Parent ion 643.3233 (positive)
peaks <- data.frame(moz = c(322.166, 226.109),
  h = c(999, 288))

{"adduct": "[2M+H]+", "formula": "C17H23NO5", "fragments": "322.166 C17H24NO5+, 226.109 C11H16NO4+", "smiles": "CCc1ccc(C2CCCN2C(=O)C2=CC(O)C(O)C(O)C2)o1", "name": "(1R,2S,3R)-5-[2-(5-ethylfuran-2-yl)pyrrolidine-1-carbonyl]cyclohex-4-ene-1,2,3-triol", "instrument": "Bruker timsTOF Pro 2", "collision_energy": "20 eV", "ccs": "243.8"}
